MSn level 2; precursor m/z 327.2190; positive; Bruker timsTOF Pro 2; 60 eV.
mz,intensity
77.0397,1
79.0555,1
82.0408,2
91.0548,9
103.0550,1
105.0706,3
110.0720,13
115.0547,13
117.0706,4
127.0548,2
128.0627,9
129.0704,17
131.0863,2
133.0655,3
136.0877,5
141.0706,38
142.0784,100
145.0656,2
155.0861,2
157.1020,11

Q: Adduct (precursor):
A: [M+H]+
Q: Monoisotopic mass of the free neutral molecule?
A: 326.2107
Q: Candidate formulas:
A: C9H27FN10S (-2.3 ppm), C18H31ClN2O (-2.4 ppm), C19H26N4O (+3.3 ppm), C19H34S2 (+4.7 ppm), C16H30N4OS (-7.1 ppm); 19 CHNOPSFCl formulas within 10 ppm
Q: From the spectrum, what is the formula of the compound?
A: C19H26N4O
Q: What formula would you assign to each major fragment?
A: 142.0784 C11H10+; 141.0706 C11H9+; 129.0704 C10H9+
Q: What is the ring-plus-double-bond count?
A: 9
Q: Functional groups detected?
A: amide, benzene ring
Q: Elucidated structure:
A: CCC(C)(C)c1ccccc1C(=O)NC(C)c1nnc2n1CCC2
